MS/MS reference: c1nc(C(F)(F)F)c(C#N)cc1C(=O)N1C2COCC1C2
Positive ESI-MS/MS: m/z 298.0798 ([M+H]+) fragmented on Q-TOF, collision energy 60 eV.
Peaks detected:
minor [below 5%] | 75.011; 100.000; 139.031; 189.025
intermediate [5-30%] | 68.995; 75.005; 76.019; 101.014; 121.020; 144.006
dominant [above 30% of base peak] | 151.011; 171.017
